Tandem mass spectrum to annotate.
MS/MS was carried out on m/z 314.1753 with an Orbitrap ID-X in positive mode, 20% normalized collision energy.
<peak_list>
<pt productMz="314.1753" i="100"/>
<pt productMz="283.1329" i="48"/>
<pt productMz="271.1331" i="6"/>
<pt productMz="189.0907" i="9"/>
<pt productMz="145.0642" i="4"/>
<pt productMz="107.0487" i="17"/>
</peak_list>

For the [M+H]+ case the neutral comes to 314.1753 - 1.0073 = 313.1680 Da.
My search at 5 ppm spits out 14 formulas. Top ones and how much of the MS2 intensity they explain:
C19H23NO3 +0.7 ppm, 100%
C12H23N7OS -1.5 ppm, 89%
C14H24ClN5O +3.5 ppm, 95%
C13H24N5O2P +4.0 ppm, 100%
Fragment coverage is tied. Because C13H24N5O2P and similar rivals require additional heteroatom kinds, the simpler C19H23NO3 is chosen (+0.7 ppm; RDBE 9).
Interpretation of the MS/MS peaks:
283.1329 C18H19O3+, loss of methylamine (CH5N)
271.1331 C17H19O3+, loss of C2H5N
189.0907 C12H13O2+, loss of C7H11NO
145.0642 C10H9O+, loss of C9H15NO2
107.0487 C7H7O+, loss of C12H17NO2; hydroxybenzyl
For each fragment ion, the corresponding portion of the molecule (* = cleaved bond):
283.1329 *CCc1cc(OC)c(OC)cc1C(*)Cc1ccc(O)cc1
271.1331 *Cc1cc(OC)c(OC)cc1C(*)Cc1ccc(O)cc1
107.0487 *Cc1ccc(O)cc1
The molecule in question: Armepavine (C19H23NO3), SMILES COc1cc2c(cc1OC)C(Cc1ccc(O)cc1)N(C)CC2.
What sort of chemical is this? Benzylisoquinolines
Reported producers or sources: Nelumbo nucifera, Berberis integerrima, Berberis turcomanica and 7 more
